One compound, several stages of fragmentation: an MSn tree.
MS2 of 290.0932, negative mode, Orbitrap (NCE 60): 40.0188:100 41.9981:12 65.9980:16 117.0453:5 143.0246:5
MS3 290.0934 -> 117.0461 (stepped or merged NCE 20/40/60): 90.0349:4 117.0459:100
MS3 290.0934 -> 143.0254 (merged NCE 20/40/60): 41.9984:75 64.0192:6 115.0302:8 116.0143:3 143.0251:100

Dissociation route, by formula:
C17H12N3O2- -(C10H7NO2)-> C7H5N2-
C17H12N3O2- -(C9H9NO)-> C8H3N2O-
Question: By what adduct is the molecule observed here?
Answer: [M-H]-
Question: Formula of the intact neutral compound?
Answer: C17H13N3O2
Question: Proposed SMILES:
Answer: N#Cc1cccc(NC(=O)C2=NOC(c3ccccc3)C2)c1
